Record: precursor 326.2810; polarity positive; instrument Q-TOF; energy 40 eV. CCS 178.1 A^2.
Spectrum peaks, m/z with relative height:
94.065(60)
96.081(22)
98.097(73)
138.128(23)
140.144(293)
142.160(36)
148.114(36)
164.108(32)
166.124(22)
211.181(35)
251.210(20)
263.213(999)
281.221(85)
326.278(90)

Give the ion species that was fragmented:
[M+H]+
Which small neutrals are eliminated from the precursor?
C2H7N (dimethylamine or ethylamine) to 281.221
Anyone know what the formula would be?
C18H35N3O2
Write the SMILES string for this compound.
CN(C)CC1(O)CCCN(C2CCCN(CC(C)(C)C)C2=O)C1
